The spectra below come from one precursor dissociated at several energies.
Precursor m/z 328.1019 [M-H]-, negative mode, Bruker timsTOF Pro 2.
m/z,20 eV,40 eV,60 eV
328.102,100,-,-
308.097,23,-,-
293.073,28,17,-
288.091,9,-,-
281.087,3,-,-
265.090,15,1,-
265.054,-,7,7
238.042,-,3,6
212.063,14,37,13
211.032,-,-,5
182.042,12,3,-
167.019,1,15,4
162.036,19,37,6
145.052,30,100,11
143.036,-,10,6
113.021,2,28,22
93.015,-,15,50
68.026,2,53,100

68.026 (C2H2N3-) becomes the base peak at high energy, while 328.102 (C16H12F2N5O-) holds that role at low energy.
{"formula": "C16H13F2N5O", "smiles": "CC(NC(=O)c1ccnc(-n2cncn2)c1)c1cc(F)ccc1F"}
